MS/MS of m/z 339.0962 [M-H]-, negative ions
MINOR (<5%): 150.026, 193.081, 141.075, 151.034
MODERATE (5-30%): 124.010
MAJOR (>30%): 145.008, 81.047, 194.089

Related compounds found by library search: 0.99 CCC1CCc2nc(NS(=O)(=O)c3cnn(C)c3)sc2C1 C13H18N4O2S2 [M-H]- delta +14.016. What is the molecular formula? C14H20N4O2S2. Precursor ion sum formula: C14H19N4O2S2-. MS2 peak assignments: 194.089 C10H14N2S-, 145.008 C4H5N2O2S-, 81.047 C4H5N2-. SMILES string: CCCC1CCc2nc(NS(=O)(=O)c3cnn(C)c3)sc2C1. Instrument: Bruker timsTOF Pro 2. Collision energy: 40 eV. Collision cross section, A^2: 186.0.
